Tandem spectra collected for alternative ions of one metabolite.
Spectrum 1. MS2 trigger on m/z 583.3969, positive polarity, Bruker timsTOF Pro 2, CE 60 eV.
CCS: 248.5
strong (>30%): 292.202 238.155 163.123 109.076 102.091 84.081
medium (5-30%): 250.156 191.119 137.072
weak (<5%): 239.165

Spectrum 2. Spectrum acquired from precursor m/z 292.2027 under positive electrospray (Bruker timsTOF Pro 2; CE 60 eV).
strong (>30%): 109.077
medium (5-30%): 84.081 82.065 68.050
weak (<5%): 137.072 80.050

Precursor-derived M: 291.1948 from 583.3969 as [2M+H]+, 291.1954 from 292.2027 as [M+H]+.
1. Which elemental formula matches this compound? C16H25N3O2
2. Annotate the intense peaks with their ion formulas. from the [2M+H]+ precursor, 292.202 C16H26N3O2+, 238.155 C12H20N3O2+, 109.076 C6H9N2+, 102.091 C5H12NO+, 84.081 C5H10N+
3. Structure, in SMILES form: Cc1n[nH]c(C)c1CC(=O)N1CCCC(OCC2CC2)C1
4. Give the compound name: 1-[3-(cyclopropylmethoxy)piperidin-1-yl]-2-(3,5-dimethyl-1H-pyrazol-4-yl)ethan-1-one
